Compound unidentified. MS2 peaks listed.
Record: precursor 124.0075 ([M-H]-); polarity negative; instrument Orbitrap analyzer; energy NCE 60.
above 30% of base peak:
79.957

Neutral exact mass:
125.0147
Precursor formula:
C2H6NO3S-
Note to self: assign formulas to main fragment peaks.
79.957 O3S-
Ion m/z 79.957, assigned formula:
O3S-
Neutral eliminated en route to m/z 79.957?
C2H6N
What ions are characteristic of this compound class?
79.957 = SO3 radical anion
Formula:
C2H7NO3S
How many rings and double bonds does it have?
0
Classification:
Organic sulfonic acids and derivatives / Organosulfonic acids and derivatives
Can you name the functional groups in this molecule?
primary amine, sulfonic acid
Canonical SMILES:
NCCS(=O)(=O)O
Title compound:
taurine
